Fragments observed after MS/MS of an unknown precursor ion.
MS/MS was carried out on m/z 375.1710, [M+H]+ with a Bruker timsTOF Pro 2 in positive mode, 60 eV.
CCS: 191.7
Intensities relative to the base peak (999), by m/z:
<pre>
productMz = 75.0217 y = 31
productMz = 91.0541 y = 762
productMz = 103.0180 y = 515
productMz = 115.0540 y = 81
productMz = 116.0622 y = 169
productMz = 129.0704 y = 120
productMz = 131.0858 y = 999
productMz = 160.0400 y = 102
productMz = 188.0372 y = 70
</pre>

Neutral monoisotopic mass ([M+H]+): 375.1710 - 1.0073 = 374.1637 Da
92 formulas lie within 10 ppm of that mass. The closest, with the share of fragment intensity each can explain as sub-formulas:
C16H22N8OS 0.0 ppm, 96%
C20H23FN2O4 -1.2 ppm, 96%
C23H22N2O3 +1.8 ppm, 99%
C13H20F2N8O3 +2.9 ppm, 96%
C18H23ClN6O +4.1 ppm, 96%
Of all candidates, C23H22N2O3 explains the product ions best (+1.8 ppm, RDBE 14).
Candidate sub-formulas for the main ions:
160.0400 C9H6NO2+, loss of C14H17NO
131.0858 C10H11+, loss of C13H12N2O3
129.0704 C10H9+, loss of C13H14N2O3
116.0622 C9H8+, loss of C14H15N2O3
115.0540 C9H7+, loss of C14H16N2O3
103.0180 C7H3O+, loss of C16H20N2O2
91.0541 C7H7+, loss of C16H16N2O3; benzyl/tropylium
Candidate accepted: CN1C(=O)c2ccc(C(=O)N(C3CC3)C3CCCc4ccccc43)cc2C1=O, C23H22N2O3.
